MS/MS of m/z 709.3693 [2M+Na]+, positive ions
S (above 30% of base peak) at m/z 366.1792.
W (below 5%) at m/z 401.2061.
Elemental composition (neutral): C19H25N3O3. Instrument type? Bruker timsTOF Pro 2. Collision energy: 20 eV. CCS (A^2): 276.9.
